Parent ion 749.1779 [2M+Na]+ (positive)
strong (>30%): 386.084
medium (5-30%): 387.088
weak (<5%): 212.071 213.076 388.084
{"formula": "C18H18FNO4S", "name": "2-(1,3-dioxaindan-5-yl)-1-[(3-fluorophenyl)methanesulfonyl]pyrrolidine", "smiles": "O=S(=O)(Cc1cccc(F)c1)N1CCCC1c1ccc2c(c1)OCO2", "instrument": "Bruker timsTOF Pro 2", "collision_energy": "60 eV", "ccs": "243.8"}
